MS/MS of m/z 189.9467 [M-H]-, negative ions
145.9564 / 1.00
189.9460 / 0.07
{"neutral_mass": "190.9541", "candidate_formulas": "C5H3ClNO3P (+0.4 ppm), C6H3Cl2NO2 (-0.6 ppm)", "formula": "C6H3Cl2NO2", "precursor_ion": "C6H2Cl2NO2-", "rdbe": "5", "class": "Organoheterocyclic compounds > Pyridines and derivatives", "groups": "carboxylic acid, pyridine, aryl chloride", "smiles": "c1(Cl)cc(C(=O)O)cc(Cl)n1", "name": "2,6-Dichloroisonicotinic acid", "instrument": "Orbitrap ID-X", "collision_energy": "20% (normalized)"}
